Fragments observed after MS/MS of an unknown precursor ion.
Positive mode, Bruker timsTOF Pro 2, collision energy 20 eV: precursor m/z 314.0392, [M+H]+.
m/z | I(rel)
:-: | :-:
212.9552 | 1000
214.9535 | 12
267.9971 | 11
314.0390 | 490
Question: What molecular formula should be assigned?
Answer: C13H16BrNO3
Question: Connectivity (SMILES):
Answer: CCOC1CN(C(=O)c2cc(OC)ccc2Br)C1
